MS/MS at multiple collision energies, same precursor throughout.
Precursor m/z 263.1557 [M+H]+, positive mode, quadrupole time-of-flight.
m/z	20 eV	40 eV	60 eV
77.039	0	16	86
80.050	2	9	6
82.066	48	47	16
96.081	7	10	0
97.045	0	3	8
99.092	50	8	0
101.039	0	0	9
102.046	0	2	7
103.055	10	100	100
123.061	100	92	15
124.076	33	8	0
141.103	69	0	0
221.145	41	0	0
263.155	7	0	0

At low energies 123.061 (C8H8F+) dominates the spectrum; 103.055 (C8H7+) does so at high energies.
Fragments	221.145 C13H18FN2+, 141.103 C7H13N2O+, 124.076 C7H10NO+, 123.061 C8H8F+, 103.055 C8H7+, 99.092 C5H11N2+, 82.066 C5H8N+
Formula	C15H19FN2O
Smiles	CC(NC1CC(=O)N(C2CC2)C1)c1cccc(F)c1
